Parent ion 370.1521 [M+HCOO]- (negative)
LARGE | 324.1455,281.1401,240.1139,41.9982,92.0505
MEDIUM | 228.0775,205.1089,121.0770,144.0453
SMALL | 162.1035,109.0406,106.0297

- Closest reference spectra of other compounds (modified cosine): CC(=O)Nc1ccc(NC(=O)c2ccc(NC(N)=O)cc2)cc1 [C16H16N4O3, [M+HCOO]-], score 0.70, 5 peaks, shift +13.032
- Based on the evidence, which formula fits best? C17H19N5O2
- Assign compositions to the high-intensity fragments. 324.1455 C17H18N5O2-, 281.1401 C16H17N4O-, 41.9982 CNO-
- Neutral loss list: CH2O2 (formic acid from the adduct) to 324.1455
- Hallmark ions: 41.9982 = cyanate
- Annotated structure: CC1=C(C(=O)Nc2ccccc2)C(c2cn(C)nc2C)NC(=O)N1
- MS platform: Orbitrap ID-X, MSn scans merged into one pseudo-MS2
- Collision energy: merged NCE 15/20/40/60
